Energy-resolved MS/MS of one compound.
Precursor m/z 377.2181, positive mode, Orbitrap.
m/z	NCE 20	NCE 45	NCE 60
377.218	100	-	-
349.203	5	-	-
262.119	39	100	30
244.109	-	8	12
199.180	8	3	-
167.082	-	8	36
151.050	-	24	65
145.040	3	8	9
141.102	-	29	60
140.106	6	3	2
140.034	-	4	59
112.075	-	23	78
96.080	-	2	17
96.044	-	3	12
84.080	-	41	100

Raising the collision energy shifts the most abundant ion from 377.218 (C19H29N4O4+) to 84.080 (C5H10N+).
adduct: [M+H]+
formula: C19H28N4O4
smiles: CC1CN(CC2CCCN2C(=O)CNC(=O)c2ncccc2O)CC(C)O1
